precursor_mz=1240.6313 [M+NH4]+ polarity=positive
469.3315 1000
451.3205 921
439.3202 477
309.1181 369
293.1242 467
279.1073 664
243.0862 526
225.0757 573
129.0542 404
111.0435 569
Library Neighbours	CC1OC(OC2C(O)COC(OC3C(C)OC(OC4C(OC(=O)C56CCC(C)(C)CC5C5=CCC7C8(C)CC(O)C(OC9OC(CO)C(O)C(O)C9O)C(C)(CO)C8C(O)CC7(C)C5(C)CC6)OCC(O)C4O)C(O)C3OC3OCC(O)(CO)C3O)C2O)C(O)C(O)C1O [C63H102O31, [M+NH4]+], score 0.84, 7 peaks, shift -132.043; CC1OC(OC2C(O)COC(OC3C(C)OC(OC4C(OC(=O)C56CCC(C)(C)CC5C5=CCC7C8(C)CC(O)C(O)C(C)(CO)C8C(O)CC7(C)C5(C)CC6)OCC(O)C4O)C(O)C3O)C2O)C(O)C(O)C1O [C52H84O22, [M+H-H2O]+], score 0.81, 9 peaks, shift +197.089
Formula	C58H94O27
Class	Terpene glycosides
Np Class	Terpenoids; Triterpenoids; Oleanane triterpenoids
Groups	ester; alcohol; glycoside
Name	Mi-saponin A
Smiles	CC1OC(OC2C(O)COC(OC3C(C)OC(OC4C(OC(=O)C56CCC(C)(C)CC5C5=CCC7C8(C)CC(O)C(OC9OC(CO)C(O)C(O)C9O)C(C)(CO)C8C(O)CC7(C)C5(C)CC6)OCC(O)C4O)C(O)C3O)C2O)C(O)C(O)C1O
Reported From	Madhuca longifolia, Mimusops elengi, Argania spinosa and others
Instrument	Orbitrap ID-X
Collision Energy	20% (normalized)
